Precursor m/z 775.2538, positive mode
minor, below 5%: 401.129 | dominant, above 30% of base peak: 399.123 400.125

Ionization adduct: [2M+Na]+
Monoisotopic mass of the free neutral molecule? 376.1336
What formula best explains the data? C21H17FN4O2
Calculate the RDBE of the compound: 15
MS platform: Bruker timsTOF Pro 2
Collision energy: 20 eV
CCS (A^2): 282.7
